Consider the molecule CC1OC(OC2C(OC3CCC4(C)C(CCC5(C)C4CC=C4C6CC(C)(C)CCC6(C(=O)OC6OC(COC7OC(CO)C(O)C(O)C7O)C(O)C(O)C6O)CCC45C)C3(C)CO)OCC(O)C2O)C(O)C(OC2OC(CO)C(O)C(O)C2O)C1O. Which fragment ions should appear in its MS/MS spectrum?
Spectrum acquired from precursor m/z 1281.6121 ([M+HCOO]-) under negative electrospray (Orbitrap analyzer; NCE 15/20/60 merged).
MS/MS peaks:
59.013 / 33 <C2H3O2->;
71.013 / 100 <C3H3O2->;
73.029 / 26 <C3H5O2->;
83.013 / 12 <C4H3O2->;
85.029 / 55 <C4H5O2->;
87.008 / 14 <C3H3O3->;
89.024 / 65 <C3H5O3->;
101.024 / 61 <C4H5O3->;
113.024 / 29 <C5H5O3->;
127.039 / 21 <C6H7O3->;
131.034 / 22 <C5H7O4->;
423.327 / 33;
471.348 / 97;
585.381 / 19;
603.391 / 19;
911.506 / 10
